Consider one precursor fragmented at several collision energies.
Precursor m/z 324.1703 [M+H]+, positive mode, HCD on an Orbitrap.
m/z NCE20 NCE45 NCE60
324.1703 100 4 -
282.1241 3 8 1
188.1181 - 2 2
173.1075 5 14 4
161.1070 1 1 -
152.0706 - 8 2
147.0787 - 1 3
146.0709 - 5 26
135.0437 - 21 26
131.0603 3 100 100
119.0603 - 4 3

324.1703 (C19H22N3O2+) dominates at low energy and 131.0603 (C8H7N2+) at high energy.
1. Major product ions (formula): 173.1075 C11H13N2+; 146.0709 C8H8N3+; 135.0437 C8H7O2+; 131.0603 C8H7N2+
2. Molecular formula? C19H21N3O2
3. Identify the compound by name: 2-METHOXY-N-{[1-(PROPAN-2-YL)-1H-1,3-BENZODIAZOL-5-YL]METHYL}BENZAMIDE
4. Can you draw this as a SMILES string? COc1ccccc1C(=O)NCc1ccc2c(c1)ncn2C(C)C
